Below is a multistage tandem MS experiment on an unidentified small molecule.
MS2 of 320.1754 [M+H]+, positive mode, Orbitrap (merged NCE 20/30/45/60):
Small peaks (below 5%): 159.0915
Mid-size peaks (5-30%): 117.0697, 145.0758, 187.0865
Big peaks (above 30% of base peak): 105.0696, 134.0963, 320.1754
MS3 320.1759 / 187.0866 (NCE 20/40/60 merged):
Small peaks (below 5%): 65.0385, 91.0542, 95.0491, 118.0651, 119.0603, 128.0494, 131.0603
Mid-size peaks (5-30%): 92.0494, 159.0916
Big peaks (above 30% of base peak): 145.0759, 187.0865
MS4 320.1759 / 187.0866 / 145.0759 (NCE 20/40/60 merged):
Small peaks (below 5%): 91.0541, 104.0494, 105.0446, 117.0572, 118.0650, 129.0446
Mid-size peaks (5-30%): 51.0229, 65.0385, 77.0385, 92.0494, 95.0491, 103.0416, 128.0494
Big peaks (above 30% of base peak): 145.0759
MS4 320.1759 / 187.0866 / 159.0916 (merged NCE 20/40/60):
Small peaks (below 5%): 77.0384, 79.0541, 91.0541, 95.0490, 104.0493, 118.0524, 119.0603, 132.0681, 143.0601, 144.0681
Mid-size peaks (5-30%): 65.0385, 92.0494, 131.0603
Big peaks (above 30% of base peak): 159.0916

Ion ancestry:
C20H22N3O+, minus C9H11N gives C11H11N2O+, minus C2H2O gives C9H9N2+
C20H22N3O+, minus C9H11N gives C11H11N2O+, minus CO gives C10H11N2+
Formula: C20H21N3O
Smiles: c12ccccc1nc(C1CC(=O)N(CCc3ccccc3)C1)n2C
